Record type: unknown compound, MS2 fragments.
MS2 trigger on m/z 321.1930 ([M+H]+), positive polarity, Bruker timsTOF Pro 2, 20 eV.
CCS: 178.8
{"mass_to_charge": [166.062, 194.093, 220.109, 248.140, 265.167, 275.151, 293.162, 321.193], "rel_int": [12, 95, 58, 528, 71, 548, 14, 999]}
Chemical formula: C16H24N4O3
What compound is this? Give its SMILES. CCOC(=O)c1cnc(N2CCC(NC(=O)CC)CC2)nc1C
Any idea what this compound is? ethyl 4-methyl-2-(4-propanamidopiperidin-1-yl)pyrimidine-5-carboxylate
